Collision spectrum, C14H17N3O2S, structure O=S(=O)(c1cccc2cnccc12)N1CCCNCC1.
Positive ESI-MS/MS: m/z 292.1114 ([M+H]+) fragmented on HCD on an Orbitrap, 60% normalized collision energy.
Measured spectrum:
mz,intensity
42.034,3
44.049,18
56.049,9
57.057,9
58.065,24
68.049,36
69.057,13
70.065,37
71.060,3
85.076,17
99.092,100
128.049,5
129.057,10
130.065,4
144.044,2
146.060,21
156.056,9
